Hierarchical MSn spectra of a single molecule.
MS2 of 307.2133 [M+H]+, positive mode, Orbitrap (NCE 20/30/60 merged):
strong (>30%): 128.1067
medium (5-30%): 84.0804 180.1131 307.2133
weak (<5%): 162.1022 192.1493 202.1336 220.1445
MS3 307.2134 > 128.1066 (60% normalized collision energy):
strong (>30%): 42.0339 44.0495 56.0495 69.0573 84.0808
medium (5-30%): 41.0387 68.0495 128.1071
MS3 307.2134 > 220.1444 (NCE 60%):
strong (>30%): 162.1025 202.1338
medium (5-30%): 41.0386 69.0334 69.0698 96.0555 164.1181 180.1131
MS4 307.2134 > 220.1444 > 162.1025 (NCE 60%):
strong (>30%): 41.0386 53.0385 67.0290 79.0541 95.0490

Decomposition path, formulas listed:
C16H27N4O2+ -(C9H13N3O)-> C7H14NO+
C16H27N4O2+ -(C4H9NO)-> C12H18N3O+ -(C3H6O)-> C9H12N3+
Suggest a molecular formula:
C16H26N4O2
Structure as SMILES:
c1(C2CCCC2)cc(NC(=O)C(C)(C)N2CCOCC2)n[nH]1
